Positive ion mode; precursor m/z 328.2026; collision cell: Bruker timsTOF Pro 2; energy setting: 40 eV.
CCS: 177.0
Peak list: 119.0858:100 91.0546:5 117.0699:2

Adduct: [M+H]+
Formula: C19H25N3O2
Groups: amide, benzene ring, pyrazole
Smiles: Cc1cccc(CN(C)C(=O)C2CCCOC2c2cn[nH]c2)c1C
